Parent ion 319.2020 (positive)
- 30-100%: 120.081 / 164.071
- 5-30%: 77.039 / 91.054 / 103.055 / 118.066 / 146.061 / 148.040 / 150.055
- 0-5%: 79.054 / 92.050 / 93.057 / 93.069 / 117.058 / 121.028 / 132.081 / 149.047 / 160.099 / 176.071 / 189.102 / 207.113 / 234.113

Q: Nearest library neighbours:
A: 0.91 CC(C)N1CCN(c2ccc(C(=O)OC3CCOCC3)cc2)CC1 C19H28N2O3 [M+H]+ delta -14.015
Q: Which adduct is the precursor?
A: [M+H]+
Q: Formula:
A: C18H26N2O3
Q: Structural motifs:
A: ester, tertiary amine, aniline nitrogen, benzene ring, piperazine
Q: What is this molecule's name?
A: oxolan-3-yl 4-[4-(propan-2-yl)piperazin-1-yl]benzoate
Q: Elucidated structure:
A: CC(C)N1CCN(c2ccc(C(=O)OC3CCOC3)cc2)CC1
Q: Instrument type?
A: Bruker timsTOF Pro 2
Q: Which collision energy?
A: 60 eV
Q: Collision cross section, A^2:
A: 190.6
